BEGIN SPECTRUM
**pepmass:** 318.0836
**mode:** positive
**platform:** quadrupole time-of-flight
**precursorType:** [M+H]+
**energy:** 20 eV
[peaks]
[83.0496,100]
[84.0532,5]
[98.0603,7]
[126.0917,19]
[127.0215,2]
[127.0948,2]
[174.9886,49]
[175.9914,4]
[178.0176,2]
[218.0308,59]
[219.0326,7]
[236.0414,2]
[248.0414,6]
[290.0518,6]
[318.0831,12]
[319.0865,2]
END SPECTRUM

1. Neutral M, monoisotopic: 317.0756
2. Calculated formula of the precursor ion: C13H20NO4S2+
3. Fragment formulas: 218.0308 C8H12NO2S2+; 174.9886 C6H7O2S2+; 83.0496 C5H7O+
4. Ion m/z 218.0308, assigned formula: C8H12NO2S2+
5. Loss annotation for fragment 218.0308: C5H8O2
6. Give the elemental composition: C13H19NO4S2
7. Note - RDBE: 5
8. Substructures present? sulfonamide; morpholine; thiophene
9. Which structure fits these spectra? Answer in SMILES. CCc1ccc(S(=O)(=O)N2CCOCC23CCOC3)s1
